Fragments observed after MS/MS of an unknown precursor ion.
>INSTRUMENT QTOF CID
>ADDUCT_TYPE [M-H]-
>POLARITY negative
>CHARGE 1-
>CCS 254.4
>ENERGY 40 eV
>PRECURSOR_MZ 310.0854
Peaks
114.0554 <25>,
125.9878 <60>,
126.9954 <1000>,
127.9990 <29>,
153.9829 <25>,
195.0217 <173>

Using [M-H]-, the arithmetic 310.0854 + 1.0073 gives 311.0927 Da for M.
Note: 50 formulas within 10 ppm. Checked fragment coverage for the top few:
C10H15F2N3O6 -0.7 ppm, 100%
C15H18ClNO4 +0.8 ppm, 100%
C14H18NO5P +1.3 ppm, 100%
Fragment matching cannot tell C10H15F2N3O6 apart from C15H18ClNO4; the correct formula is C15H18ClNO4 (+0.8 ppm, RDBE 7).
Can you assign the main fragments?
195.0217 C10H8ClO2-, loss of C5H9NO2
126.9954 C6H4ClO-, loss of C9H13NO3
125.9878 C6H3ClO-, loss of C9H14NO3
Bond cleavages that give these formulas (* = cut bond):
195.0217 *C(=O)C(CC)Oc1ccccc1Cl
126.9954 *Oc1ccccc1Cl
125.9878 *Oc1ccccc1Cl
Confirmed: CCC(Oc1ccccc1Cl)C(=O)N1CCCC1C(=O)O (C15H18ClNO4).
